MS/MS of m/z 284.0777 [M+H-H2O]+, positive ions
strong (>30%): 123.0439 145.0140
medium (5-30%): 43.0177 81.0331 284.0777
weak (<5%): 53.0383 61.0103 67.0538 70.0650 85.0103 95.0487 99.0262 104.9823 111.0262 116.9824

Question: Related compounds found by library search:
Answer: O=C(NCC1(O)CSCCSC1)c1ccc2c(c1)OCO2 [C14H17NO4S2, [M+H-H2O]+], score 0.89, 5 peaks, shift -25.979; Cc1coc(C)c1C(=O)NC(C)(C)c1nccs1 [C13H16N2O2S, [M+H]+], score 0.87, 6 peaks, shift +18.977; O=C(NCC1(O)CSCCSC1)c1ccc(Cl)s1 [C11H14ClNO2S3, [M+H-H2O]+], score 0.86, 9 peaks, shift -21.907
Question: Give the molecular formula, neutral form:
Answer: C13H19NO3S2
Question: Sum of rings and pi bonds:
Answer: 5
Question: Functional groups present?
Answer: amide; alcohol; thioether; furan
Question: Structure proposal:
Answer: Cc1cc(C(=O)NCC2(O)CSCCSC2)c(C)o1
Question: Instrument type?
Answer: Orbitrap ID-X
Question: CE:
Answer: NCE 20/30/60 merged
